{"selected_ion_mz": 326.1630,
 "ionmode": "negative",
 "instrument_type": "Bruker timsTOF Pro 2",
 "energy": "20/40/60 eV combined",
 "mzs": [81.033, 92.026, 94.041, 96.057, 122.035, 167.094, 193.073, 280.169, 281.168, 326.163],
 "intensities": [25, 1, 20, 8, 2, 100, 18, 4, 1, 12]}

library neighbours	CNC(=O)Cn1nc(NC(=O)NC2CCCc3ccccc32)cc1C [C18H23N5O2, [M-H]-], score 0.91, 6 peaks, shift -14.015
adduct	[M-H]-
formula	C17H21N5O2
fragments	193.073 C8H9N4O2-; 167.094 C7H11N4O-; 94.041 C4H4N3-
rdbe	10
smiles	c1ccc2c(c1)C(NC(=O)Nc1ccn(CC(=O)NCC)n1)CC2
